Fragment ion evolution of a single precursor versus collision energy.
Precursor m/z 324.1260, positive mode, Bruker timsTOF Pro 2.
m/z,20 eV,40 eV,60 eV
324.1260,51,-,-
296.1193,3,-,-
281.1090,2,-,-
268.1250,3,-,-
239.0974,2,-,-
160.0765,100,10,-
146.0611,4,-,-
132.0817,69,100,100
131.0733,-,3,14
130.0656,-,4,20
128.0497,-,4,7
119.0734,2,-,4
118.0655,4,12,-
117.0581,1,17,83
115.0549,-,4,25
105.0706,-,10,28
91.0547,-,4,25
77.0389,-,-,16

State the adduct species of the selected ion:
[M+H]+
What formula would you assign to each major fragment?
160.0765 C10H10NO+, 130.0656 C9H8N+, 118.0655 C8H8N+, 91.0547 C7H7+, 77.0389 C6H5+
What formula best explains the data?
C17H14FN5O
Proposed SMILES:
c12ccccc1N(C(=O)Cn1nnc(-c3cccc(F)c3)n1)CC2
